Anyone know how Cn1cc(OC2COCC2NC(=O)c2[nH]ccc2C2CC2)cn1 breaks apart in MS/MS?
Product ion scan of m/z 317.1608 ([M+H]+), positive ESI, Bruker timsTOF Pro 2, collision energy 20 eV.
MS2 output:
106.066	55	C7H8N+
108.082	3	C7H10N+
134.061	100	C8H8NO+
167.082	3	C8H11N2O2+
184.109	20	C8H14N3O2+
210.089	2	C9H12N3O3+
317.161	20	C16H21N4O3+
Collision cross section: 167.2
